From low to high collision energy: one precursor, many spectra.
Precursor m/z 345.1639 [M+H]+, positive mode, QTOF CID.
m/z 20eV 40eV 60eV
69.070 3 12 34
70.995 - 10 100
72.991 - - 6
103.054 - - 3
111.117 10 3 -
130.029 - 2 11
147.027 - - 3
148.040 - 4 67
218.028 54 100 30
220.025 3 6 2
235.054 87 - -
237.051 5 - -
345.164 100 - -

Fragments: 218.028 C11H8NO2S+; 69.070 C5H9+
Formula: C19H24N2O2S
Smiles: CC1(C)CCCCC1NCc1csc(-c2cccc(C(=O)O)c2)n1
Name: 3-(4-{[(2,2-dimethylcyclohexyl)amino]methyl}-1,3-thiazol-2-yl)benzoic acid
